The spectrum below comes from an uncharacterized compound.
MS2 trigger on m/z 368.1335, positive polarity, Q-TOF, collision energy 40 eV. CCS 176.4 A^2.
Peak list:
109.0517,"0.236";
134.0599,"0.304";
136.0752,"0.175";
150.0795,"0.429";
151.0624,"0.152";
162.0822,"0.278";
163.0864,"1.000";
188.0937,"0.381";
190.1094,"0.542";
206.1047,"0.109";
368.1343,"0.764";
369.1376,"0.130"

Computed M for [M+H]+: 368.1335 - 1.0073 = 367.1262
Even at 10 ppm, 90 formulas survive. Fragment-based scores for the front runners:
C13H17F4N5O3 -1.4 ppm, 97%
C16H16F3N5O2 +1.7 ppm, 97%
C12H18N9O3P -2.2 ppm, 97%
Spectrum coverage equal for C16H16F3N5O2 and C13H17F4N5O3. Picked C16H16F3N5O2, +1.7 ppm, RDBE 10.
Identify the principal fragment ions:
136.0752 C8H10NO+, loss of C8H7F3N4O
134.0599 C8H8NO+, loss of C8H9F3N4O
The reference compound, Cc1cc(NCC(O)COc2cccc(C(F)(F)F)c2)n2ncnc2n1, has the formula C16H16F3N5O2.
